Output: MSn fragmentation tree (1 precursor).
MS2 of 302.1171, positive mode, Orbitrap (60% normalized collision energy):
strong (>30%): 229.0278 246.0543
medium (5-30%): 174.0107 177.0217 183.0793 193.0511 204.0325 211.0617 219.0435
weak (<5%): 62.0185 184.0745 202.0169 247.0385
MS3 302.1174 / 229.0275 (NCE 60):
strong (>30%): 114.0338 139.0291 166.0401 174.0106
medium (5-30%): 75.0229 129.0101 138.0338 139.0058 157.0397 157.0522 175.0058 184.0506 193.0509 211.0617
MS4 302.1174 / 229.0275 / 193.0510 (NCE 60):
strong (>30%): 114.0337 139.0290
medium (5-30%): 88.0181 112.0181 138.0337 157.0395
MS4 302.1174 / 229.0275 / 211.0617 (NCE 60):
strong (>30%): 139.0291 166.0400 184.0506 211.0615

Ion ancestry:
C15H17ClN5+, minus C4H11N gives C11H6ClN4+, minus ClH gives C11H5N4+
adduct: [M+H]+
formula: C15H16ClN5
name: PP-2
smiles: c12c(N)ncnc1n(C(C)(C)C)nc2-c1ccc(Cl)cc1
